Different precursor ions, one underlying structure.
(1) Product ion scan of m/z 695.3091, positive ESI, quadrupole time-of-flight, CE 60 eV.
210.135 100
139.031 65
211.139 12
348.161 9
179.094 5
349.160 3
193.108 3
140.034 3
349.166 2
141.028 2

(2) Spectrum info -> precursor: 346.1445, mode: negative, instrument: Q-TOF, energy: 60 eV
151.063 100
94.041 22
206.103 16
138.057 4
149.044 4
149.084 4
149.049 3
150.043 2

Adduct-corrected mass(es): 347.1509 from 695.3091 as [2M+H]+, 347.1518 from 346.1445 as [M-H]-.
What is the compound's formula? C17H22ClN5O. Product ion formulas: from the [2M+H]+ precursor, 210.135 C9H16N5O+, 179.094 C8H11N4O+, 139.031 C8H8Cl+. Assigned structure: C1CN(C(C)c2ccccc2Cl)CCC1c1n[nH]c(C(=O)NC)n1.
